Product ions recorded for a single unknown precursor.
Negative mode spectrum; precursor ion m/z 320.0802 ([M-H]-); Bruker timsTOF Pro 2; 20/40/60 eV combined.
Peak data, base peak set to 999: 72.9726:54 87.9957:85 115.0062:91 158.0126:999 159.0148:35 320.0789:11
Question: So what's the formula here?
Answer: C15H16ClN3O3
Question: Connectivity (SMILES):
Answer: Cn1ncc(Cl)c1C(=O)NCC(C)(C(=O)O)c1ccccc1
